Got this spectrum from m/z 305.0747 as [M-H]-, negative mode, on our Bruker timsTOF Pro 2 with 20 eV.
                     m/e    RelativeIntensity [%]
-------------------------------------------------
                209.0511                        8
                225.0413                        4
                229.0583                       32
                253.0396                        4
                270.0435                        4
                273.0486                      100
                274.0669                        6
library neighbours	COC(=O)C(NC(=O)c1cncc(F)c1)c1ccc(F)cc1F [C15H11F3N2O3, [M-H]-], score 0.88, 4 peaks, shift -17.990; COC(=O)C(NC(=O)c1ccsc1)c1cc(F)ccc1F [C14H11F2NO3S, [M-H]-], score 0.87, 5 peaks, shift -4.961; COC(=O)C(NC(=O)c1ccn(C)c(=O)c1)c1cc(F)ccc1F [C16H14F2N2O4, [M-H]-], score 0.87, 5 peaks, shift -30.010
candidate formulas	C15H12F2N2O3 (+1.2 ppm), C10H16ClFN6S (-3.3 ppm), C12H16F2N2O3S (-9.8 ppm); 64 CHNOPSFCl formulas within 10 ppm
formula	C15H12F2N2O3
neutral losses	CH4O (methanol) to 273.0486
rdbe	10
smiles	COC(=O)C(NC(=O)c1ccncc1)c1cc(F)ccc1F
